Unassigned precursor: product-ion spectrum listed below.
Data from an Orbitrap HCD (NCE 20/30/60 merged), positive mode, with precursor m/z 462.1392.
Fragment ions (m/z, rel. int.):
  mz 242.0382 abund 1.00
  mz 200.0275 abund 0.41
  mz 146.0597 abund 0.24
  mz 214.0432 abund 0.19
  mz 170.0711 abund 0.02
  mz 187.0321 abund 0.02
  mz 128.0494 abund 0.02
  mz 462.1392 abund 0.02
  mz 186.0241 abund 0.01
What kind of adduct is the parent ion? [M+H]+. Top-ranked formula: C24H20FN5O2S. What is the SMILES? O=C(CSc1nnc2ccc3ccccc3n12)N1CCC(c2noc3ccc(F)cc23)CC1.
